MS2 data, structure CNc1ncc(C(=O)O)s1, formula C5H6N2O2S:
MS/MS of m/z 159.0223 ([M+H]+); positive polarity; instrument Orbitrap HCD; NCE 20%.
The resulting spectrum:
> 30 %:
79.0209; 159.0222 [C5H7N2O2S+]
5–30 %:
74.0056; 115.0323 [C4H7N2S+]
